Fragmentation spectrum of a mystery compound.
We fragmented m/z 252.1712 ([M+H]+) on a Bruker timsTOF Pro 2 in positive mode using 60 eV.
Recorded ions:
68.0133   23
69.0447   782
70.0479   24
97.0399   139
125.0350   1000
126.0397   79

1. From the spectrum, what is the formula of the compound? C13H21N3O2
2. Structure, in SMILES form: C1(C)(C)CCC(NC(=O)c2cn(C)c(=O)[nH]2)CC1
